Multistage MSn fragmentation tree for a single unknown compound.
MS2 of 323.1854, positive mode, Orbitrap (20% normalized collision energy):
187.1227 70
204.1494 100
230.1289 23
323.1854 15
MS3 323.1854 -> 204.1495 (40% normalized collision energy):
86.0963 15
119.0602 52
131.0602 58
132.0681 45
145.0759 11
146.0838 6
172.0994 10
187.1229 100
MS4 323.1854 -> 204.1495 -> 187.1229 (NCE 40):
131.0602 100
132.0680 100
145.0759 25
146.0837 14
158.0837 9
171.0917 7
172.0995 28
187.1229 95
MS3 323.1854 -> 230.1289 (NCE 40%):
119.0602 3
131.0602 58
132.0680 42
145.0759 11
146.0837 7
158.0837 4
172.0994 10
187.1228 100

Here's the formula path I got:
C19H23N4O+ -(C7H5NO)-> C12H18N3+ -(H3N)-> C12H15N2+
C19H23N4O+ -(C6H7N)-> C13H16N3O+
Adduct: [M+H]+
Formula: C19H22N4O
Smiles: CCC(C)C(NC(=O)Nc1ccccc1)c1nc2ccccc2[nH]1
